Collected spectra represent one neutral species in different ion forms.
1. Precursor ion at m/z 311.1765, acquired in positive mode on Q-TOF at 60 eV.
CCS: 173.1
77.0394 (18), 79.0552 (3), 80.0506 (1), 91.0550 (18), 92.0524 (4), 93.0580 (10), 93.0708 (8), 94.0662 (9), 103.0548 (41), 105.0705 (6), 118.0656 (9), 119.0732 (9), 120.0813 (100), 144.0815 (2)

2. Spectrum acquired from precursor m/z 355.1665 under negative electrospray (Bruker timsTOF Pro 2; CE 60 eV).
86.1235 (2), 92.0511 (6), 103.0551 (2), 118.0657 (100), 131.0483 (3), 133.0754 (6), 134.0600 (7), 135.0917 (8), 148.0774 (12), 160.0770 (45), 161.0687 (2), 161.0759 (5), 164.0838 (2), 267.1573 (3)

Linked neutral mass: 310.1692 from 311.1765 as [M+H]+; 310.1683 from 355.1665 as [M+HCOO]-
Q: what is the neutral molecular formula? C19H22N2O2
Write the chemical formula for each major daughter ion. from the [M+H]+ precursor, 120.0813 C8H10N+; 103.0548 C8H7+; 93.0580 C6H7N+; 91.0550 C7H7+; 77.0394 C6H5+
SMILES: C(C)(NC(=O)CCc1ccccc1)c1cccc(NC(C)=O)c1
